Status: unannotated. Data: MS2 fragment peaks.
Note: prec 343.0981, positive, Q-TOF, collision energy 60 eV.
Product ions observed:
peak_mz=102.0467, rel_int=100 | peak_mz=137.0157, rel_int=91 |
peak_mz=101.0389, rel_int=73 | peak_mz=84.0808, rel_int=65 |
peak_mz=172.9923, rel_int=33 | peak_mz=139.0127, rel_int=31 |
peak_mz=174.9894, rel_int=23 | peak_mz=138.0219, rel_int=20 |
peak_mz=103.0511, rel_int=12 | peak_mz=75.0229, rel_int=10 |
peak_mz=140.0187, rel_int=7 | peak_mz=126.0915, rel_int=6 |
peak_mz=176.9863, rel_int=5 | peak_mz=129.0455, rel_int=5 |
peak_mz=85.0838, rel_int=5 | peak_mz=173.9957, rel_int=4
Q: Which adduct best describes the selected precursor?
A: [M+H]+
Q: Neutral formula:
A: C16H20Cl2N2O2
Q: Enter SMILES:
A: CC(=O)NC1CCCN(C(=O)C(C)c2c(Cl)cccc2Cl)C1
